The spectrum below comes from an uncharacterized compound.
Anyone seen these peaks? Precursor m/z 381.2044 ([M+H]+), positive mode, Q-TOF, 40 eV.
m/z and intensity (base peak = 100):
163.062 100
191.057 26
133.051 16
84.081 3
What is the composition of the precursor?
C20H25N6O2+
Which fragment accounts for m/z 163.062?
C7H7N4O+
Notable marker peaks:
84.081 = tetrahydropyridinium (piperidine type)
Provide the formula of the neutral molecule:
C20H24N6O2
Double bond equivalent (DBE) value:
12
Predicted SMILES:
Cc1cccc(NC2CCN(C(=O)Cn3cnc4c(cnn4C)c3=O)CC2)c1
